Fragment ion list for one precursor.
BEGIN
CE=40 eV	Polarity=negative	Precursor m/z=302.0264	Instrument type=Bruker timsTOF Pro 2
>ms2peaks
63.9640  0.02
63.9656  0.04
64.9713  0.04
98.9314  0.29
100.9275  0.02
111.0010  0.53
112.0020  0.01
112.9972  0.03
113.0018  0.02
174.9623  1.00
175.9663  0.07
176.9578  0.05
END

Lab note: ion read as [M-H]-, so M = 302.0264 + 1.0073 = 303.0337 Da.
Got 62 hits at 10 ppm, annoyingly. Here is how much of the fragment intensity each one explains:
C12H14ClNO4S +1.6 ppm, 95%
C8H15FNO6PS -1.6 ppm, 83%
C9H15ClFNO5S -2.2 ppm, 96%
C7H15Cl2N5O2S +4.4 ppm, 93%
Fragment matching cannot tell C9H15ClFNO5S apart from C12H14ClNO4S; the correct formula is C12H14ClNO4S (+1.6 ppm, RDBE 6).
Fragment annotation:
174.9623 C6H4ClO2S-, loss of C6H9NO2
111.0010 C6H4Cl-, loss of C6H9NO4S
64.9713 HO2S-, loss of C12H12ClNO2
Fragment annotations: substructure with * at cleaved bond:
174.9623 *S(=O)(=O)c1ccccc1Cl
111.0010 *c1ccccc1Cl
It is 1-(2-chlorobenzenesulfonyl)piperidine-2-carboxylic acid, C12H14ClNO4S; SMILES string O=C(O)C1CCCCN1S(=O)(=O)c1ccccc1Cl.
